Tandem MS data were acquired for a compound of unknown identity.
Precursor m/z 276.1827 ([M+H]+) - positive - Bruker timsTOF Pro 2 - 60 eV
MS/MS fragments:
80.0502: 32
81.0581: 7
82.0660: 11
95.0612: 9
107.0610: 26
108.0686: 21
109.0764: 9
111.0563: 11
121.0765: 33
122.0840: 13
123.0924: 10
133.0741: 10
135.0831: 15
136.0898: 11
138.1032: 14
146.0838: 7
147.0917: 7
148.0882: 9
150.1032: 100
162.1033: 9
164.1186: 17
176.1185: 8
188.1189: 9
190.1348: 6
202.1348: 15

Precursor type [M+H]+; M(neutral) = 276.1827 - 1.0073 = 275.1754 Da.
Against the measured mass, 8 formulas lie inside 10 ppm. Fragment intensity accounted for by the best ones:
C11H22FN5O2 -1.2 ppm, 46%
C14H21N5O +3.0 ppm, 94%
C12H26N3O2P -3.1 ppm, 37%
C9H21F4N5 +7.7 ppm, 10%
C11H25N5OS -9.3 ppm, 39%
Fragment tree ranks C14H21N5O first (+3.0 ppm, RDBE 7).
Annotated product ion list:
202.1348 C12H16N3+, loss of C2H6N2O
164.1186 C9H14N3+, loss of C5H8N2O
150.1032 C8H12N3+, loss of C6H10N2O
138.1032 C7H12N3+, loss of C7H10N2O
122.0840 C7H10N2+, loss of C7H12N3O
121.0765 C7H9N2+, loss of C7H13N3O
108.0686 C6H8N2+, loss of C8H14N3O
107.0610 C6H7N2+, loss of C8H15N3O
80.0502 C5H6N+, loss of C9H16N4O
Parts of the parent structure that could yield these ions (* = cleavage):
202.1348 *C1CCN(c2cc(CC)nc(C)n2)CC1*
138.1032 *N(*)c1cc(CC)nc(C)n1
122.0840 *c1cc(CC)nc(C)n1
121.0765 *c1cc(CC)nc(C)n1
These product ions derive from CCc1cc(N2CCC3C(C2)NC(=O)N3C)nc(C)n1, molecular formula C14H21N5O.
